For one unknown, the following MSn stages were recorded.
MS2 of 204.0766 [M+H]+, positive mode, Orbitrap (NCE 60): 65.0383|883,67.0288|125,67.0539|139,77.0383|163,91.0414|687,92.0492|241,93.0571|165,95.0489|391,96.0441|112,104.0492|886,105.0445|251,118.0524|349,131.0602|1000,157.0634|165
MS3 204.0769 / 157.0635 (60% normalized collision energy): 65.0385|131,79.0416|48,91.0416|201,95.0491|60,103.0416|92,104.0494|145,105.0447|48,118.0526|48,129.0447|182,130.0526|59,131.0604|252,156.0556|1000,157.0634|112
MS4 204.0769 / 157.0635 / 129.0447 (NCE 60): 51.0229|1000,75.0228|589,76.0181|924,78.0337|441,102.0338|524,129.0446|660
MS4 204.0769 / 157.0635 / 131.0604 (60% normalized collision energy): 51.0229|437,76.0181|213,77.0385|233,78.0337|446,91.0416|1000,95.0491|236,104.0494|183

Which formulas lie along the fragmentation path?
C10H10N3O2+, minus CH3O2 gives C9H7N3+, minus CH2N gives C8H5N2+
C10H10N3O2+, minus CH3O2 gives C9H7N3+, minus CN gives C8H7N2+
Anyone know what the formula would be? C10H9N3O2
Canonical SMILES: O=C(O)c1cc2nccc(C3CC3)n2n1
Annotated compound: 7-cyclopropylpyrazolo[1,5-a]pyrimidine-2-carboxylic acid
